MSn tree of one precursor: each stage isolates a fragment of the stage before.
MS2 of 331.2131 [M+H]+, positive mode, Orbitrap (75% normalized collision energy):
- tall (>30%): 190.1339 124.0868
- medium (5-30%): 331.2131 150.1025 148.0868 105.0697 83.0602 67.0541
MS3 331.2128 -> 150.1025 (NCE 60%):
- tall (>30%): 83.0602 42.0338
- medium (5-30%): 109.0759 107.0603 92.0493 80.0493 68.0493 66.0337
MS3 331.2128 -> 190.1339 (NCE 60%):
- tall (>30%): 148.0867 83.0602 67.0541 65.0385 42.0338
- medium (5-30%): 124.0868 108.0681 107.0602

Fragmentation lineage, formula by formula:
C18H27N4O2+ -(C10H15NO2)-> C8H12N3+
C18H27N4O2+ -(C7H11NO2)-> C11H16N3+
FORMULA: C18H26N4O2
SMILES: Cc1cc(N2C3CCC2CC2(C3)CN(C)C(=O)C(C)O2)nc(C)n1
